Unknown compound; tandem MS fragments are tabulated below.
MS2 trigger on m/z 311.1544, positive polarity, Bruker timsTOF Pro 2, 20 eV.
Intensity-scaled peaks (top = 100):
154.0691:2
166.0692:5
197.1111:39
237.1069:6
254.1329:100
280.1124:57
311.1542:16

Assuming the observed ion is [M+H]+, M is 311.1544 - 1.0073 = 310.1471 Da.
Of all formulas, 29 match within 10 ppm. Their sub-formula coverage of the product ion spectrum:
C14H22N4O2S +2.5 ppm, 100%
C13H24ClFN2O3 +3.8 ppm, 94%
C12H24FN2O4P +4.4 ppm, 94%
C11H20F2N4O4 +6.0 ppm, 48%
C14H19FN4O3 +9.7 ppm, 48%
The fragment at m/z 166.0692 argues against C13H24ClFN2O3, since only C14H22N4O2S gives a fit, namely C9H12NS+.
Result: C14H22N4O2S explains the most MS/MS signal at +2.5 ppm, RDBE 6.
Sub-formulas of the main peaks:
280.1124 C13H18N3O2S+, loss of methylamine (CH5N)
254.1329 C12H20N3OS+, loss of C2H3NO
237.1069 C12H17N2OS+, loss of C2H6N2O
197.1111 C10H17N2S+, loss of C4H6N2O2
166.0692 C9H12NS+, loss of C5H11N3O2
Fragment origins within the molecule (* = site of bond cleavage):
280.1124 *C(=O)NCC(=O)N(C)CC1CCCc2sc(C)nc21
254.1329 *NCC(=O)N(C)CC1CCCc2sc(C)nc21
237.1069 *CC(=O)N(C)CC1CCCc2sc(C)nc21
197.1111 *N(C)CC1CCCc2sc(C)nc21
The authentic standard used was N-methyl-N-[(2-methyl-4,5,6,7-tetrahydro-1,3-benzothiazol-4-yl)methyl]-2-[(methylcarbamoyl)amino]acetamide, C14H22N4O2S, SMILES CNC(=O)NCC(=O)N(C)CC1CCCc2sc(C)nc21.
